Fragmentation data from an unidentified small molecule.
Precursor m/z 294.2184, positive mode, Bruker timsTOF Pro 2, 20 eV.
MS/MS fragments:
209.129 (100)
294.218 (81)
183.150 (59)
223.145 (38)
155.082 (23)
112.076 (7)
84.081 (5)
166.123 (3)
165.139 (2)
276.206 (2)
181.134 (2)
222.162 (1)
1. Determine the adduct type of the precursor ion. [M+H]+
2. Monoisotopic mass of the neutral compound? 293.2103
3. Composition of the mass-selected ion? C16H28N3O2+
4. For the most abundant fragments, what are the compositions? 223.145 C12H19N2O2+; 209.129 C11H17N2O2+; 183.150 C10H19N2O+
5. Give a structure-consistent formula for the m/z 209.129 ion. C11H17N2O2+
6. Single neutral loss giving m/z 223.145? C4H9N
7. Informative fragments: 84.081 = tetrahydropyridinium (piperidine type)
8. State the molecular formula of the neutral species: C16H27N3O2
9. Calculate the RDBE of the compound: 5
10. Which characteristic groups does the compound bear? amide, urea, piperidine
11. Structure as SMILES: O=C(NCC1CC1)C1CCCN(C(=O)NCC2CCC2)C1
12. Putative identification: N1-(cyclobutylmethyl)-N3-(cyclopropylmethyl)piperidine-1,3-dicarboxamide
